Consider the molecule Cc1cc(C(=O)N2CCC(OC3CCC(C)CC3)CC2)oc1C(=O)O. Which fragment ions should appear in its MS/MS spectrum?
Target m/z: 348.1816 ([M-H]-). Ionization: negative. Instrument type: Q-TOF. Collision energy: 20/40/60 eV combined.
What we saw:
    109.0296 (rel. 0.08) (C6H5O2-)
    109.0655 (rel. 0.02) (C7H9O-)
    111.0815 (rel. 0.09) (C7H11O-)
    113.0965 (rel. 0.05) (C7H13O-)
    220.1706 (rel. 0.03) (C14H22NO-)
    248.1667 (rel. 0.12) (C15H22NO2-)
    304.1927 (rel. 1.00) (C18H26NO3-)
    348.1833 (rel. 0.11) (C19H26NO5-)
Ion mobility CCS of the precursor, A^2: 201.1
